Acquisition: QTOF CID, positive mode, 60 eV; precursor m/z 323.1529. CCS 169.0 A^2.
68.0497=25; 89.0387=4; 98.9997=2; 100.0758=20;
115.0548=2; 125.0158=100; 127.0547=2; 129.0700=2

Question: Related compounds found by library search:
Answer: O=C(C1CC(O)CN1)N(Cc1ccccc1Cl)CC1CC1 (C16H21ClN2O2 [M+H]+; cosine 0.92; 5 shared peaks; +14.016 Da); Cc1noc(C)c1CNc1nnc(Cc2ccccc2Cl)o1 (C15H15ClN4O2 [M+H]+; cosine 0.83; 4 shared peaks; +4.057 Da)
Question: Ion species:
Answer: [M+H]+
Question: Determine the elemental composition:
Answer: C17H23ClN2O2
Question: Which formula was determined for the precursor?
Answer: C17H24ClN2O2+
Question: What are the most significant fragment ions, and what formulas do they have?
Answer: 125.0158 C7H6Cl+, 100.0758 C5H10NO+, 89.0387 C7H5+, 68.0497 C4H6N+
Question: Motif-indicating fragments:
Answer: 125.0158 = chlorobenzyl
Question: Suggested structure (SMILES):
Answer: COC1CNC(C(=O)NCC2(c3ccccc3Cl)CCC2)C1
